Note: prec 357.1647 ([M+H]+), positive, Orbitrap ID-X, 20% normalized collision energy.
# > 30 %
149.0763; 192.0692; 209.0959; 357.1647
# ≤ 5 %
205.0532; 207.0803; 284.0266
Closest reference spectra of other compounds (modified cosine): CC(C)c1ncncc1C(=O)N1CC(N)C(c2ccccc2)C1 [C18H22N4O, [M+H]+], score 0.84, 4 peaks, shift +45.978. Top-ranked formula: C17H25FN2O3S. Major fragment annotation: 192.0692 C7H14NO3S+, 149.0763 C10H10F+. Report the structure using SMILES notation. O=S(=O)(CCCN1CCOCC1)NC1CCCc2ccc(F)cc21.
